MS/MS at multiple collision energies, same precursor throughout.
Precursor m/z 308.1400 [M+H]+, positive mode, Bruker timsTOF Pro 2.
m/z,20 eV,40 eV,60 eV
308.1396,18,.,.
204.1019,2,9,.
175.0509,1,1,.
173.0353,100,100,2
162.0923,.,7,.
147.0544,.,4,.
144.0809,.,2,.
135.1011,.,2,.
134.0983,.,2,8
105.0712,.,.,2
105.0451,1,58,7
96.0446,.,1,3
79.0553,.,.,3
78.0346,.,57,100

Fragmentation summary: 173.0353 C9H5N2O2+. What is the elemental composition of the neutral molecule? C18H17N3O2. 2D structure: Cc1cc(C)cc(N(C)C(=O)c2cnc3ccccn3c2=O)c1. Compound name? N-(3,5-dimethylphenyl)-N-methyl-4-oxo-4H-pyrido[1,2-a]pyrimidine-3-carboxamide.
